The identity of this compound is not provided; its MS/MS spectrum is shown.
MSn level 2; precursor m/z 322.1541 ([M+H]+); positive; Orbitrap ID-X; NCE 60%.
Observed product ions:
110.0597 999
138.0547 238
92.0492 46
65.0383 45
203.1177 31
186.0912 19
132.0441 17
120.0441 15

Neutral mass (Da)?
321.1477
Deduce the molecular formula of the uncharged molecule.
C19H19N3O2
How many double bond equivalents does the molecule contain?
12
Give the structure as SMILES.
C1CCCN(C(=O)c2ccc(C)cn2)C1c1nc2ccccc2o1
